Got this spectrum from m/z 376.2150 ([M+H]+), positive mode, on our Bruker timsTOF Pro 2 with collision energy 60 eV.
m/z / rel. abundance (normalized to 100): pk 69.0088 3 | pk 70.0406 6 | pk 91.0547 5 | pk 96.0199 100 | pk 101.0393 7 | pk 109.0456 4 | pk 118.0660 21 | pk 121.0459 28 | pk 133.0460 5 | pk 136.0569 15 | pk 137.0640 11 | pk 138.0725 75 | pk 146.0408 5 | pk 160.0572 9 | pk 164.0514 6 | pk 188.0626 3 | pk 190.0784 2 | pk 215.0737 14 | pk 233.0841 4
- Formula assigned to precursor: C19H27FN5O2+
- Peak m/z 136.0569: C8H7FN+
- What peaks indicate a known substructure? 109.0456 = fluorobenzyl; 91.0547 = benzyl/tropylium
- What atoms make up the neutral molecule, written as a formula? C19H26FN5O2
- Rings/DBs: 9
- Structure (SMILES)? CC(C)(C)n1cnc(C(=O)NCC(c2ccc(F)cc2)N2CCOCC2)n1
